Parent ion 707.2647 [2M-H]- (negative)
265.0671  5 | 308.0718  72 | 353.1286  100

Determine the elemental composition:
C15H22N4O4S
Molecular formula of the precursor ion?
C30H43N8O8S2-
In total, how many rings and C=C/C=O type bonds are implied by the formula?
7
MS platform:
Bruker timsTOF Pro 2
Which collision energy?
20 eV
Collision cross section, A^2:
252.7
